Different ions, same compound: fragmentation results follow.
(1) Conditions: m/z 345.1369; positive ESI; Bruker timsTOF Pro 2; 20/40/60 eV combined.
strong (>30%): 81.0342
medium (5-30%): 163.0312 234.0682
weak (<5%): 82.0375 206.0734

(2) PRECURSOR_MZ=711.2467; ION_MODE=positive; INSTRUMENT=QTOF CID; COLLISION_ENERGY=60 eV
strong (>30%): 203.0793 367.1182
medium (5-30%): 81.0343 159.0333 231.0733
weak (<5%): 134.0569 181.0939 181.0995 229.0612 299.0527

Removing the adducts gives 344.1296 from 345.1369 as [M+H]+, 344.1287 from 711.2467 as [2M+Na]+.
Question: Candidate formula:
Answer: C17H17FN4O3
Question: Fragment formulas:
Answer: from the [M+H]+ precursor, 234.0682 C11H9FN3O2+, 163.0312 C8H4FN2O+
Question: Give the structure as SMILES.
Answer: C(=O)(NC(C)c1nc(-c2ccc(F)cc2)no1)N(C)Cc1ccco1
